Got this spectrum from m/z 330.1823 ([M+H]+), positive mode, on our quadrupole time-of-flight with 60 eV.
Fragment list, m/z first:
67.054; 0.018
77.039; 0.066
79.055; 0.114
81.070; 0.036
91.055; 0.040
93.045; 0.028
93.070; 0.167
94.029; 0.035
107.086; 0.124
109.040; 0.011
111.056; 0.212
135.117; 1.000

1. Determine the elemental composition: C18H23N3O3
2. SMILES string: O=C(CNC(=O)C12CC3CC(CC(C3)C1)C2)Nc1ncccc1O
